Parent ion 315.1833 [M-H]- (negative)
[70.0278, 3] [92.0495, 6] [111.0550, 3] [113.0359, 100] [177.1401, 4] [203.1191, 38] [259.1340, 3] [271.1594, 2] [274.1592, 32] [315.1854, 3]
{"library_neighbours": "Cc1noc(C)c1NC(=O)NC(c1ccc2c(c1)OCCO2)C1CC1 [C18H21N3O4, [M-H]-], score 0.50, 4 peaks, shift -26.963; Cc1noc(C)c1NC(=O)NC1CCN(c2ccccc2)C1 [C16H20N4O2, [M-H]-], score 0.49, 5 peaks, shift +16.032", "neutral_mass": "316.1899", "candidate_formulas": "C9H26ClFN8O (+1.1 ppm), C17H24N4O2 (+2.1 ppm), C15H29N2O3P (-3.2 ppm), C16H28O6 (+6.3 ppm), C14H28N4O2S (-8.6 ppm); 18 CHNOPSFCl formulas within 10 ppm", "formula": "C17H24N4O2", "fragments": "203.1191 C12H15N2O-, 177.1401 C11H17N2-, 92.0495 C6H6N-", "rdbe": "8", "smiles": "Cc1noc(C)c1NC(=O)NCC(Nc1ccccc1)C(C)C", "instrument": "Bruker timsTOF Pro 2", "collision_energy": "stepped 20/40/60 eV", "ccs": "180.8"}
